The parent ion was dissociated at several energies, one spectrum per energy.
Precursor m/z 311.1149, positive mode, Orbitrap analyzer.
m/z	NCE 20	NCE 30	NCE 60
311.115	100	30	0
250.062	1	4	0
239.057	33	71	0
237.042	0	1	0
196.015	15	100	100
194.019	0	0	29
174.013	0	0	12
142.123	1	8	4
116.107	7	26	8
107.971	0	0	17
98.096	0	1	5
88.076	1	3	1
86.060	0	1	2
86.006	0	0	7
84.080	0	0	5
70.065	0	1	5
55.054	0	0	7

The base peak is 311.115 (C11H18F3N4OS+) when the collision energy is low and 196.015 (C5H5F3N3S+) when it is high.
Adduct: [M+H]+
Fragments: 239.057 C7H10F3N4S+; 196.015 C5H5F3N3S+; 116.107 C6H14NO+
Formula: C11H17F3N4OS
Smiles: CC1(C)CN(CCNc2nc(C(F)(F)F)ns2)CCO1
